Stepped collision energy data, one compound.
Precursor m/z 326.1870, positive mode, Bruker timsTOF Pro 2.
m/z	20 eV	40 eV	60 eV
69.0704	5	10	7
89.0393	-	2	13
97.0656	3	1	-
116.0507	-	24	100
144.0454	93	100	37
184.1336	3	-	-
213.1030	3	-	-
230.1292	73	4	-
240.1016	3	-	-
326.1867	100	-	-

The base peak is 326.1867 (C19H24N3O2+) when the collision energy is low and 116.0507 (C8H6N+) when it is high.
Question: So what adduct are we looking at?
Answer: [M+H]+
Question: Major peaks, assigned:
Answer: 230.1292 C13H16N3O+, 144.0454 C9H6NO+, 116.0507 C8H6N+
Question: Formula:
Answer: C19H23N3O2
Question: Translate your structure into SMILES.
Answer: O=C(NC1CCN(C(=O)C2CCCC2)C1)c1cccc2cc[nH]c12
